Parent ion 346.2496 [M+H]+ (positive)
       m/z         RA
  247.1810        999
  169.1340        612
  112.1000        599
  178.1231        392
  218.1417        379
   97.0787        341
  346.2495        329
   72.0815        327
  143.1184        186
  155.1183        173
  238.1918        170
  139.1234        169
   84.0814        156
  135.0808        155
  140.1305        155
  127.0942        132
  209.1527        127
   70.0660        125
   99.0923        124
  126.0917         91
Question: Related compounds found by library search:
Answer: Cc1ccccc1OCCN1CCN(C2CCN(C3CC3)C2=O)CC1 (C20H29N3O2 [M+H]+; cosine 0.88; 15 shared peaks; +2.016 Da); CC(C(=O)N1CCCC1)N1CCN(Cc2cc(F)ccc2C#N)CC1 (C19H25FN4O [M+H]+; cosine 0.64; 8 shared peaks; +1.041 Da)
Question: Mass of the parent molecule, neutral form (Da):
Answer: 345.2416
Question: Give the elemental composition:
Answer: C20H31N3O2
Question: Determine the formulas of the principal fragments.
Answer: 247.1810 C15H23N2O+, 218.1417 C13H18N2O+, 178.1231 C11H16NO+, 169.1340 C9H17N2O+, 112.1000 C6H12N2+
Question: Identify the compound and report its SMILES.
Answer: Cc1ccccc1OCCN1CCN(C2CCN(C(C)C)C2=O)CC1
Question: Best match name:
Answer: 3-{4-[2-(2-methylphenoxy)ethyl]piperazin-1-yl}-1-(propan-2-yl)pyrrolidin-2-one
Question: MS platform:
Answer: Bruker timsTOF Pro 2
Question: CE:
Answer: 40 eV
Question: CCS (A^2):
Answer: 184.2
